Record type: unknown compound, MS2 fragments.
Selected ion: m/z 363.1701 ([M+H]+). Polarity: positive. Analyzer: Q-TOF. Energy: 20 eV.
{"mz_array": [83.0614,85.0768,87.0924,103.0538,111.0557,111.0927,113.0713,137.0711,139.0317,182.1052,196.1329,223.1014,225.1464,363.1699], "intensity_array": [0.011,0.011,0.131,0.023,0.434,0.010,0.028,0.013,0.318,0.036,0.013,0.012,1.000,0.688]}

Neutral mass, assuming [M+H]+: 363.1701 - 1.0073 = 362.1628 Da.
Taking C17H23ClN6O from the 75 candidates at 10 ppm (+1.8 ppm error, RDBE 9).
The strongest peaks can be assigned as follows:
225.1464 C9H17N6O+, loss of C8H7Cl
139.0317 C8H8Cl+, loss of C9H16N6O
111.0557 C5H7N2O+, loss of C12H17ClN4
87.0924 C4H11N2+, loss of C13H13ClN4O
Here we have 2-(4-{4-[1-(2-chlorophenyl)ethyl]piperazine-1-carbonyl}-1H-1,2,3-triazol-1-yl)ethan-1-amine, C17H23ClN6O, whose SMILES is CC(c1ccccc1Cl)N1CCN(C(=O)c2cn(CCN)nn2)CC1.
